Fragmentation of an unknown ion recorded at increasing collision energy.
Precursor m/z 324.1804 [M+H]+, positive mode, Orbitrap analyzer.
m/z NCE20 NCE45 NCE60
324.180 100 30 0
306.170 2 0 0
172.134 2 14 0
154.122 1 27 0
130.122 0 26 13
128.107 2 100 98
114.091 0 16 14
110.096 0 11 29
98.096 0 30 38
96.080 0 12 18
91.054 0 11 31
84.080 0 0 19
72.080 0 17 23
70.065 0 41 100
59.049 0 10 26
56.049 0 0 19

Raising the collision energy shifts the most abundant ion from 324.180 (C17H26NO5+) to 70.065 (C4H8N+).
Annotate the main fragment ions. 154.122 C9H16NO+; 130.122 C7H16NO+; 128.107 C7H14NO+; 114.091 C6H12NO+; 110.096 C7H12N+; 98.096 C6H12N+; 96.080 C6H10N+; 91.054 C7H7+
Predicted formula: C17H25NO5
Q: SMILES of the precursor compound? COC(=O)c1ccc(OCC(O)CN2CC(C)OC(C)C2)cc1
